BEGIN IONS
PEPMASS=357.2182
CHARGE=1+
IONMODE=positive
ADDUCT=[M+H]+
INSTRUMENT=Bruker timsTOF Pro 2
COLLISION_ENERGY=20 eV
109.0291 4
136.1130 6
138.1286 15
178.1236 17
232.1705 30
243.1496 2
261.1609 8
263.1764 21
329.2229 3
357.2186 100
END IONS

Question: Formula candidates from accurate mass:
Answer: C18H29FN2O4 (-0.6 ppm), C20H33ClO3 (-2.5 ppm), C21H28N2O3 (+2.6 ppm), C12H33N6O2PS (-4.0 ppm), C18H32N2O3S (-6.9 ppm); 41 CHNOPSFCl formulas within 10 ppm
Question: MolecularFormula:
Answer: C21H28N2O3
Question: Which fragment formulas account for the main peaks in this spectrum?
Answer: 263.1764 C15H23N2O2+; 261.1609 C15H21N2O2+; 232.1705 C15H22NO+; 178.1236 C11H16NO+; 138.1286 C9H16N+
Question: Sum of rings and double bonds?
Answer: 9
Question: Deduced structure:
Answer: Cc1cc(C(=O)NC2C3CCCN(C(=O)C4CC45CC5)C3C2(C)C)co1
Question: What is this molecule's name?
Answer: N-(8,8-dimethyl-2-{spiro[2.2]pentane-1-carbonyl}-2-azabicyclo[4.2.0]octan-7-yl)-5-methylfuran-3-carboxamide
